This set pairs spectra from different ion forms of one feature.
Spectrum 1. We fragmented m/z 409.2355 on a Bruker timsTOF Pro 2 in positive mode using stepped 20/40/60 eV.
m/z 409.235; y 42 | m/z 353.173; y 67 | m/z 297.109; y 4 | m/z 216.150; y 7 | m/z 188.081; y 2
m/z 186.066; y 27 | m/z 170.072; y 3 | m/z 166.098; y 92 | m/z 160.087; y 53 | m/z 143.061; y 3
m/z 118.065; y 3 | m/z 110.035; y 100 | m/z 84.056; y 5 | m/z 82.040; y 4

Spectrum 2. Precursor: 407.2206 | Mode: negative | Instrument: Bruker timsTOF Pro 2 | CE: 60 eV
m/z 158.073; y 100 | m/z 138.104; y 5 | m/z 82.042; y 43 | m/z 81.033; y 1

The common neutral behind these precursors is 408.2282 from 409.2355 as [M+H]+, 408.2279 from 407.2206 as [M-H]-.
Question: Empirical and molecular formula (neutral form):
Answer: C22H28N6O2
Question: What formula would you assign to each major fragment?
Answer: from the [M-H]- precursor, 158.073 C9H8N3-, 138.104 C7H12N3-, 82.042 C3H4N3-
Question: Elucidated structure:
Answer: CC(C)Cn1nccc1NC(=O)C(=O)Nc1cc(-c2ccccc2)nn1C(C)(C)C
Question: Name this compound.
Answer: N'-(1-tert-butyl-3-phenyl-1H-pyrazol-5-yl)-N-[1-(2-methylpropyl)-1H-pyrazol-5-yl]ethanediamide
